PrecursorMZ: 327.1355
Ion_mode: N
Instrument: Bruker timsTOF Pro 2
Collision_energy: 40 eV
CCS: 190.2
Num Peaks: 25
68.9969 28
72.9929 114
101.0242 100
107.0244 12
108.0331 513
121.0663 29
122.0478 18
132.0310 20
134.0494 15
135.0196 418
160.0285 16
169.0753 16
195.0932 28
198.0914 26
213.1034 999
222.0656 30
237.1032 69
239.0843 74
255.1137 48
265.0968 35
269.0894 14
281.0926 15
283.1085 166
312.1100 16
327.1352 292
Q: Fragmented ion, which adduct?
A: [M-H]-
Q: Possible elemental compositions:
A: C18H20N2O4 (+1.4 ppm), C11H17F5N6 (-2.2 ppm), C17H23F2O2P (+7.3 ppm); 49 CHNOPSFCl formulas within 10 ppm
Q: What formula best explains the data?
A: C18H20N2O4
Q: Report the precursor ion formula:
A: C18H19N2O4-
Q: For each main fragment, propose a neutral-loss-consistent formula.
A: 283.1085 C16H15N2O3-, 213.1034 C13H13N2O-, 135.0196 C6H3N2O2-, 108.0331 C5H4N2O-, 101.0242 C4H5O3-
Q: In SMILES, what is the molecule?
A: C(C)c1cccc(Oc2ccc(NC(=O)C3COCCO3)cn2)c1
